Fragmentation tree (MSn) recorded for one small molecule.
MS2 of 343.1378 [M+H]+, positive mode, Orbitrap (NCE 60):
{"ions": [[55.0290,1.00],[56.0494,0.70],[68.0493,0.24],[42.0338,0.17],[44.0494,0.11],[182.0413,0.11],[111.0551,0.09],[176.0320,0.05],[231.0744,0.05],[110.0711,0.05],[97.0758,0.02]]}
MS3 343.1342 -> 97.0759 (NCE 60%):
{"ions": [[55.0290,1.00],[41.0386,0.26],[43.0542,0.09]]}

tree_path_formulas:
C15H18F3N4O2+ -(C10H9F3N2O2)-> C5H9N2+
{"formula": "C15H17F3N4O2", "smiles": "CC(C)c1noc(CN2CC(Oc3ccnc(C(F)(F)F)c3)C2)n1"}
